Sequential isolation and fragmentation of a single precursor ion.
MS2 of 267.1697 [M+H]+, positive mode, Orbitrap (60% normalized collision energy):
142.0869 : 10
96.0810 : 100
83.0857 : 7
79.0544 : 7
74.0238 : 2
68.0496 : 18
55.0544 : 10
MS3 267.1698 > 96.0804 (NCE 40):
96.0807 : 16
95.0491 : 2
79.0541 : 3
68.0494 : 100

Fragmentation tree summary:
C14H23N2O3+ -(C8H13NO3)-> C6H10N+
FORMULA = C14H22N2O3
SMILES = C1(NC(=O)N2C3CCC(C3)C2C(=O)O)CCCCC1
